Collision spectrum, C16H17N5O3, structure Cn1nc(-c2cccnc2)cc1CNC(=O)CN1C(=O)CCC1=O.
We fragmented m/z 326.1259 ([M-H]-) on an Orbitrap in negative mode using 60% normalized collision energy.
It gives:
Large, over 30%: 98.0242 [C4H4NO2-]. Medium, 5 to 30%: 41.9980 [CNO-] / 54.0344 [C3H4N-] / 84.0085 [C3H2NO2-] / 112.0398 [C5H6NO2-] / 158.0716 [C9H8N3-]. Small, up to 5%: 103.0297.
